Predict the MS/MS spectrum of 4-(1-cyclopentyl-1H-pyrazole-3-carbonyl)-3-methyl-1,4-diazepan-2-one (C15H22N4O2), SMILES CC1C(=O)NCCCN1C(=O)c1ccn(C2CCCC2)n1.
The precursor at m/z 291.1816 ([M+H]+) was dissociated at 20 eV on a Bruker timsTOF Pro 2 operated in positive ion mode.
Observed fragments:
LARGE (over 30%): 220.1453; 263.1873; 291.1823
MEDIUM (5 to 30%): 163.0873; 206.1300
